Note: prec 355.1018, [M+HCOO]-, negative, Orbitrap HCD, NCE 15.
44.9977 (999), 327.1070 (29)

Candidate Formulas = C14H13F3N4O (-1.8 ppm), C10H20FN4O2PS (+2.4 ppm), C9H19FN6OS2 (-3.2 ppm), C13H20F2O4S (-4.6 ppm); 23 CHNOPSFCl formulas within 5 ppm
Formula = C14H13F3N4O
Groups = amide; pyridine; imidazole; trifluoromethyl
Name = 5-{3-[(1H-imidazol-1-yl)methyl]azetidine-1-carbonyl}-2-(trifluoromethyl)pyridine
Smiles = O=C(c1ccc(C(F)(F)F)nc1)N1CC(Cn2ccnc2)C1
